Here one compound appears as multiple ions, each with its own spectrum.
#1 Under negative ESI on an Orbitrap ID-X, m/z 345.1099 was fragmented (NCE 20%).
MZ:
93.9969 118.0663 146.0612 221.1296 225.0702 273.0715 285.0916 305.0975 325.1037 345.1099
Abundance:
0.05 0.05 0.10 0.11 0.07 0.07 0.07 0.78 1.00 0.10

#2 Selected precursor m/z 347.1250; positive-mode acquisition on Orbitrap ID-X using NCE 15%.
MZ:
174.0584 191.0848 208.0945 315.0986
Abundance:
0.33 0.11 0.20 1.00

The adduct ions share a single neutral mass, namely 346.1172 from 345.1099 as [M-H]-, 346.1177 from 347.1250 as [M+H]+.
{"formula": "C12H21F3N2O4S", "fragments": "from the [M-H]- precursor, 325.1037 C12H19F2N2O4S-; 305.0975 C12H18FN2O4S-; 285.0916 C12H17N2O4S-; 273.0715 C11H14FN2O3S-; 225.0702 C10H13N2O2S-", "smiles": "COC1(CNC(=O)CCC(F)(F)F)CCN(S(C)(=O)=O)CC1"}
